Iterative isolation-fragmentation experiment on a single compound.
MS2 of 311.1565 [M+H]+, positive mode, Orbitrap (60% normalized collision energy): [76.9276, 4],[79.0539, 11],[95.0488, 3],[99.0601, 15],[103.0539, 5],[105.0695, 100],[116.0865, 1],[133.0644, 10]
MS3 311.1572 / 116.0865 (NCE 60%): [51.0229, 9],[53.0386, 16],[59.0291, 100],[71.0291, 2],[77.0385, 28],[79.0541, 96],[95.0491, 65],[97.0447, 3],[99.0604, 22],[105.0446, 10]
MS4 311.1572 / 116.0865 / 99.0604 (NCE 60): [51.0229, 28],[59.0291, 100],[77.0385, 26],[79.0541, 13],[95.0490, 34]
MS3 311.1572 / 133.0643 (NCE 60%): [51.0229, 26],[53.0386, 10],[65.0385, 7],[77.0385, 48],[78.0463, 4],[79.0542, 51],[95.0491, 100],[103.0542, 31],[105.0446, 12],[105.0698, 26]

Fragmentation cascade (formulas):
C16H21F2N2O2+, minus C10H10FNO2 gives C6H11FN+, minus H3N gives C6H8F+
C16H21F2N2O2+, minus C7H12F2N2O gives C9H9O+
Formula: C16H20F2N2O2
Smiles: O=C(NCc1ccc2c(c1)COC2)NC1CCC(F)(F)CC1
